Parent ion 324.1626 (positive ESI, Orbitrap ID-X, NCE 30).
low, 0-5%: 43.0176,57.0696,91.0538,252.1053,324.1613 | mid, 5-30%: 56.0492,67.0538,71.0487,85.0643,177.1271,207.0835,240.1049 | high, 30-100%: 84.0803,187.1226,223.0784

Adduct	[M+H]+
Formula	C17H25NO3S
Smiles	O=S(=O)(NCC1CCCO1)c1ccc(C2CCCCC2)cc1
